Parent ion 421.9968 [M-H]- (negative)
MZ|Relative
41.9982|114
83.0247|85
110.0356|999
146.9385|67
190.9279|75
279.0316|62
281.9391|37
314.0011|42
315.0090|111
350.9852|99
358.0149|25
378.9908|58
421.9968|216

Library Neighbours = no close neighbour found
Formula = C17H12Cl3N5O2
Precursor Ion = C17H11Cl3N5O2-
Neutral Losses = CHNO (isocyanic acid) to 378.9908
Diagnostic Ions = 41.9982 = cyanate
Class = Benzophenones
Name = Carboxyamidotriazole
Smiles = NC(=O)c1nnn(Cc2cc(Cl)c(C(=O)c3ccc(Cl)cc3)c(Cl)c2)c1N
Instrument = Orbitrap ID-X
Collision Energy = NCE 20
